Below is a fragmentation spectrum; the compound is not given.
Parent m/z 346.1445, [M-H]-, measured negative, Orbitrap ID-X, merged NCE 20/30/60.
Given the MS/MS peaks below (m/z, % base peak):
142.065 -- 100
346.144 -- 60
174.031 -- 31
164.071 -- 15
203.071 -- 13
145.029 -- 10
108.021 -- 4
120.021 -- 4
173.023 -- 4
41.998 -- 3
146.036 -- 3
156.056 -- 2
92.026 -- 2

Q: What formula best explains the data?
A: C22H21NO3
Q: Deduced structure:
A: CCOc1ccc(C(=O)CCC(=O)Nc2cccc3ccccc23)cc1
Q: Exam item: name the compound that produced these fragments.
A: 4-(4-ethoxyphenyl)-N-(1-naphthyl)-4-oxobutanamide
